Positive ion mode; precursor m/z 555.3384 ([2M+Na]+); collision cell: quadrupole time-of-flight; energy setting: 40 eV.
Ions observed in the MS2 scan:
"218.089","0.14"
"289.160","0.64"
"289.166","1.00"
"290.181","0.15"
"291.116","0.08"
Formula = C13H22N4O2
Rdbe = 5
Smiles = Cc1nn(CCOC)c(C)c1NC(=O)N1CC(C)C1
Name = N-[1-(2-methoxyethyl)-3,5-dimethyl-1H-pyrazol-4-yl]-3-methylazetidine-1-carboxamide
